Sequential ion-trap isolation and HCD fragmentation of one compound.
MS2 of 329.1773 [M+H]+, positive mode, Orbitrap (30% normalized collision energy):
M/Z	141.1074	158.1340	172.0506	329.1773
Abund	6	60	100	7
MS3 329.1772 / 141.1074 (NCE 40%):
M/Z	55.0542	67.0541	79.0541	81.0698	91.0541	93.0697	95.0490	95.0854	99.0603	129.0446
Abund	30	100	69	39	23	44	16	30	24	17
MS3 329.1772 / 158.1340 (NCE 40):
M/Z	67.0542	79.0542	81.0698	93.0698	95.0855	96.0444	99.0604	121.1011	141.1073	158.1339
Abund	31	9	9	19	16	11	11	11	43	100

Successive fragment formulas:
C18H22FN4O+, minus C9H8N4O gives C9H14F+
C18H22FN4O+, minus C9H5N3O gives C9H17FN+
FORMULA: C18H21FN4O
SMILES: O=C(Nc1cc2ccccc2nn1)N1C2CCC1CC(CCF)C2
